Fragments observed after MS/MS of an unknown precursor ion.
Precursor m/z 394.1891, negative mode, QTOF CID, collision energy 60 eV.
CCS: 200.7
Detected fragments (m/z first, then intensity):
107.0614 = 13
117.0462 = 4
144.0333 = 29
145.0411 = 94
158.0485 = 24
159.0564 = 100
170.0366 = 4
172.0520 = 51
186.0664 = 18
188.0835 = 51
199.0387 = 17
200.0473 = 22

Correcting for [M-H]-, the parent compound comes out at 394.1891 + 1.0073 = 395.1964 Da.
63 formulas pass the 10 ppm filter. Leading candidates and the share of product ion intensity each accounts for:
C18H26FN5O4 -1.3 ppm, 100%
C21H25N5O3 +1.6 ppm, 100%
C19H30N3O4P -2.6 ppm, 100%
Parsimony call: C21H25N5O3 (+1.6 ppm, RDBE 12) beats C18H26FN5O4, which covers the fragments equally but needs more heteroatom kinds.
Diagnostic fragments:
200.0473 C10H6N3O2-, loss of C11H18N2O
188.0835 C10H10N3O-, loss of C11H14N2O2
172.0520 C9H6N3O-, loss of C12H18N2O2
159.0564 C9H7N2O-, loss of C12H17N3O2
145.0411 C8H5N2O-, loss of C13H19N3O2
Confirmed: CCn1nc2c(c1C(=O)N(C)Cc1nc3ccccc3c(=O)[nH]1)CC(C)OC2C (C21H25N5O3).
